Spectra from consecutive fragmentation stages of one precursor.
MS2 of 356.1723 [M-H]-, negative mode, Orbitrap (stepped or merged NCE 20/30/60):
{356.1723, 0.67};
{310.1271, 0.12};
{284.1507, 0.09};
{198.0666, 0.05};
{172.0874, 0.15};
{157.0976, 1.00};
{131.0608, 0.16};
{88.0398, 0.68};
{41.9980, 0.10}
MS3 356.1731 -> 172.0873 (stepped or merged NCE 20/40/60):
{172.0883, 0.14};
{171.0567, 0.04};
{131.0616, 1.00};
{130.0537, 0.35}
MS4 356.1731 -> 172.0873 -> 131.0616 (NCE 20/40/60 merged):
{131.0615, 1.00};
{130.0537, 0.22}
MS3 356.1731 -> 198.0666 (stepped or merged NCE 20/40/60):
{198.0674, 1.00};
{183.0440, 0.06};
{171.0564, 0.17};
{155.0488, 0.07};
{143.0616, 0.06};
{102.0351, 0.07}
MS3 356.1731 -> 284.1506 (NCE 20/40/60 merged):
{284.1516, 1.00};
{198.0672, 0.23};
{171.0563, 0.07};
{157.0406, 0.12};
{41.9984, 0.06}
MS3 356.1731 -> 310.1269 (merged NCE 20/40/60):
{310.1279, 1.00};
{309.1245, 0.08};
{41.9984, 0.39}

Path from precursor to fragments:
C18H22N5O3- -(C8H12N2O3)-> C10H10N3- -(C2H3N)-> C8H7N2-
C18H22N5O3- -(C7H14N2O2)-> C11H8N3O-
C18H22N5O3- -(C3H4O2)-> C15H18N5O-
Formula: C18H23N5O3
Smiles: Cc1ccn(-c2ccccc2NC(=O)N2CCN(C(=O)C(C)O)CC2)n1
